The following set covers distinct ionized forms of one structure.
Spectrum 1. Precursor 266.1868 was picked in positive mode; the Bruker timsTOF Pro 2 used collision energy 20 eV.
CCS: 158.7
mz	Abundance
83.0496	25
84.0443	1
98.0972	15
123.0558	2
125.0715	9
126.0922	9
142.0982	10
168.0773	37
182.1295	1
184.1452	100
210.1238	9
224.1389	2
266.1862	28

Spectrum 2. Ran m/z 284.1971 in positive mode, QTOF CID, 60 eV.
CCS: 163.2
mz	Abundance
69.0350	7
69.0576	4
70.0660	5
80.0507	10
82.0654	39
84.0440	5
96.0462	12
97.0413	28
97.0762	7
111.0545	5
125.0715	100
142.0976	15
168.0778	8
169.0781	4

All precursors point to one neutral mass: 283.1901 from 266.1868 as [M+H-H2O]+, 283.1898 from 284.1971 as [M+H]+.
Formula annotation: C14H25N3O3. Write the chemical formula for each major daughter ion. from the [M+H]+ precursor, 142.0976 C6H12N3O+; 125.0715 C6H9N2O+; 97.0413 C4H5N2O+; 96.0462 C5H6NO+; 82.0654 C5H8N+. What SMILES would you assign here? CC(C)N1C(=O)NC2CN(C(=O)CC(C)(C)O)CCC21.
